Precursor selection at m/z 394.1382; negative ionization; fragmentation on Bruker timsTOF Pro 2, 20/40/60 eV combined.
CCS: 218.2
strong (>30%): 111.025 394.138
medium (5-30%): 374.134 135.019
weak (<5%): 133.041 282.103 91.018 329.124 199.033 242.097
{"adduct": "[M-H]-", "candidate_formulas": "C19H20F3N3O3 (-0.5 ppm), C12H26FNO12 (+4.0 ppm), C11H19F2N9O5 (-5.7 ppm), C16H24ClF2N3O4 (+7.9 ppm), C18H15F2N9 (+9.2 ppm); 128 CHNOPSFCl formulas within 10 ppm", "formula": "C19H20F3N3O3", "fragments": "374.134 C19H18F2N3O3-; 135.019 C6H3N2O2-; 133.041 C7H5N2O-; 91.018 C6H3O-", "neutral_losses": "FH (hydrogen fluoride) to 374.134", "groups": "urea, benzene ring, pyridine, piperidine, aryl fluoride", "smiles": "O=C(Nc1cccnc1OCC(F)F)N1CCC(Oc2ccc(F)cc2)CC1", "name": "N-[2-(2,2-difluoroethoxy)pyridin-3-yl]-4-(4-fluorophenoxy)piperidine-1-carboxamide"}
